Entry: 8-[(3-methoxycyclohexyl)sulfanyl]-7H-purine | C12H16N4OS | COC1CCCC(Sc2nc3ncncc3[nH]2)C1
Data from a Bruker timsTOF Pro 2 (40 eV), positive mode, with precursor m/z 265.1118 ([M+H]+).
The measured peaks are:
peak_mz: [81.071, 126.013, 135.997, 153.024, 167.041]
rel_int: [0.053, 0.108, 0.021, 1.000, 0.032]
label: ["C6H9+", null, "C5H2N3S+", "C5H5N4S+", null]
CCS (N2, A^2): 165.3
